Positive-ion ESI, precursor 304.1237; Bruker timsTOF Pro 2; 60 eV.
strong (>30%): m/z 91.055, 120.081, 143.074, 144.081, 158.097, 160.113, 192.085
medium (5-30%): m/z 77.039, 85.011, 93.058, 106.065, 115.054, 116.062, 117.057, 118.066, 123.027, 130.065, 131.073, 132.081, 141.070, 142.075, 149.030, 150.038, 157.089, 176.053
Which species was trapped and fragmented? [M+H]+
Candidate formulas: C14H17N5OS (+3.4 ppm), C11H15F2N5O3 (+7.0 ppm), C13H21NO5S (+7.9 ppm), C18H19ClFN (-8.5 ppm); 34 CHNOPSFCl formulas within 10 ppm
State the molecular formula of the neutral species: C14H17N5OS
Q: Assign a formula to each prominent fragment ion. 192.085 C11H14NS+, 158.097 C11H12N+, 144.081 C10H10N+, 143.074 C10H9N+, 91.055 C7H7+
Functional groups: lactam; thioether; benzene ring
What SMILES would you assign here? n1nc(SC2CCCN(c3ccc(C)cc3)C2=O)n(C)n1
